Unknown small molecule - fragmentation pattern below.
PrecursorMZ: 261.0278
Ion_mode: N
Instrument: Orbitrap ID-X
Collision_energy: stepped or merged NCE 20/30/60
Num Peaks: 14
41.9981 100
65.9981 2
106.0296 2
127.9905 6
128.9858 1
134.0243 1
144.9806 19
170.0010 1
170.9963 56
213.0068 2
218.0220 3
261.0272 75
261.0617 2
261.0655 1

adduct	[M-H]-
formula	C9H11ClN2O5
smiles	O=c1[nH]c(=O)n(C2CC(O)C(CO)O2)cc1Cl
name	5-Chloro-2'-deoxyuridine
